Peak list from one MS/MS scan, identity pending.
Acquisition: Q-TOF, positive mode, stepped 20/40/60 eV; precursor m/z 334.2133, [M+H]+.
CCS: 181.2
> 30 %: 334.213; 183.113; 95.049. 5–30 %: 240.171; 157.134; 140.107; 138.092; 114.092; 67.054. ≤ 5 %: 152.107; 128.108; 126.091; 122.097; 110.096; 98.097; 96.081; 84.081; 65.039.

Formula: C18H27N3O3
Smiles: CC(c1ccco1)N(C(=O)NCC1CN2CCCC2CO1)C1CC1
Name: 1-cyclopropyl-1-[1-(furan-2-yl)ethyl]-3-({hexahydro-1H-pyrrolo[2,1-c][1,4]oxazin-3-yl}methyl)urea
